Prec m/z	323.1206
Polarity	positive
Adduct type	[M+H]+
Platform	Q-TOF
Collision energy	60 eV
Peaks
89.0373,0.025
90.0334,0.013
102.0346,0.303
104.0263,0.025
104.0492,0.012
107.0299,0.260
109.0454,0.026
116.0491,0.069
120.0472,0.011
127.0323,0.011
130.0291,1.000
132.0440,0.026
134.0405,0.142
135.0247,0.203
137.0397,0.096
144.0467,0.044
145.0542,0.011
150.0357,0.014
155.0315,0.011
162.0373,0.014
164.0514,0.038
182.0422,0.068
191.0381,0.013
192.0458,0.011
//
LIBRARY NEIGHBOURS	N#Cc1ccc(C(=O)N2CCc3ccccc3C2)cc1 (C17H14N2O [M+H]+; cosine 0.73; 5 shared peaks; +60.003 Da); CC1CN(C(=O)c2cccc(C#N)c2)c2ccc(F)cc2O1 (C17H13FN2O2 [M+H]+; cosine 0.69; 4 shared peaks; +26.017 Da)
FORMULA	C16H16F2N2O3
GROUPS	amide; imide; benzene ring
SMILES	O=C(CN1C(=O)c2ccccc2C(F)(F)C1=O)NCC1CCC1
